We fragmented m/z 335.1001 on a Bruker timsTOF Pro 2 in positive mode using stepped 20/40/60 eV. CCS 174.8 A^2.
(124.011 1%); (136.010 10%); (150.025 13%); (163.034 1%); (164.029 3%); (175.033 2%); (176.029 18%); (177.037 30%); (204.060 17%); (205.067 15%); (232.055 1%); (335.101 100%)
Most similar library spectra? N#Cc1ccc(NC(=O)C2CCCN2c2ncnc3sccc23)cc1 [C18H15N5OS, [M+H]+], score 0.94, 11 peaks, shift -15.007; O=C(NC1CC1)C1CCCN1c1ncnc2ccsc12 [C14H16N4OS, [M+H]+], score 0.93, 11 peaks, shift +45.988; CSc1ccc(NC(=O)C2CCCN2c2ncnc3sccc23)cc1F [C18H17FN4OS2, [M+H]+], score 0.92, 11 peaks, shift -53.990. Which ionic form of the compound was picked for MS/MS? [M+H]+. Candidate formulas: C10H21F2N2O4PS (+0.2 ppm), C15H18N4OS2 (+1.9 ppm), C9H20FN2O8P (-3.9 ppm); 90 CHNOPSFCl formulas within 10 ppm. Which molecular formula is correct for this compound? C15H18N4OS2. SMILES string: O=C(C1CCCN1c1ncnc2ccsc12)N1CCSCC1. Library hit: 4-(1-{thieno[3,2-d]pyrimidin-4-yl}pyrrolidine-2-carbonyl)thiomorpholine.
